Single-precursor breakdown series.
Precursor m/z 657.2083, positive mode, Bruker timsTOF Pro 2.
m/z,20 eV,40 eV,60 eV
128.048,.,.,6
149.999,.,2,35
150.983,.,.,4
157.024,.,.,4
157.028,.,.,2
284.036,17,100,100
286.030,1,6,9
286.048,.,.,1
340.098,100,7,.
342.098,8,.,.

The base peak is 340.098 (C17H19NNaO3S+) when the collision energy is low and 284.036 (C13H11NNaO3S+) when it is high.
Adduct: [2M+Na]+
Fragments: 340.098 C17H19NNaO3S+; 284.036 C13H11NNaO3S+; 149.999 C5H5NNaOS+
Formula: C17H19NO3S
Smiles: CC(C)(C)OC(=O)C(NC(=O)c1cccs1)c1ccccc1
